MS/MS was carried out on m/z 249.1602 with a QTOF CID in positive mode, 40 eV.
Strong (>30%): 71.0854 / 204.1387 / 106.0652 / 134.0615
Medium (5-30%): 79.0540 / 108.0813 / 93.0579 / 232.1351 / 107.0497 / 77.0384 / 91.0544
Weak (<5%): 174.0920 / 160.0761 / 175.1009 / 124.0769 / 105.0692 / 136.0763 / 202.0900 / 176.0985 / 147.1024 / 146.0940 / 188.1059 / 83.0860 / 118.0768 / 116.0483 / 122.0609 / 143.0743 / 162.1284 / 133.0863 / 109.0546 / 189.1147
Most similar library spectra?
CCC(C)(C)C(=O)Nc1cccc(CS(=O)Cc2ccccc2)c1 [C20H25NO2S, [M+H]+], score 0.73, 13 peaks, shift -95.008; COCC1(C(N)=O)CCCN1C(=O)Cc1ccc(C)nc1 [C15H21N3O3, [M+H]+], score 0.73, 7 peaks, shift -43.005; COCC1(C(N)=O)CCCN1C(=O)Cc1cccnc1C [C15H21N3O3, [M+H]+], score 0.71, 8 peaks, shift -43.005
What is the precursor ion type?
[M+H]+
Possible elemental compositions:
C7H20N8S (-1.0 ppm), C14H20N2O2 (+1.8 ppm), C12H25O3P (-4.9 ppm), C9H21ClN6 (+5.2 ppm), C7H17FN8O (+8.0 ppm); 7 CHNOPSFCl formulas within 10 ppm
Molecular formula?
C14H20N2O2
What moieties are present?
amide; benzene ring
Please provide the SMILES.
CCC(C)(C)C(=O)Nc1ccc(C)c(C(N)=O)c1
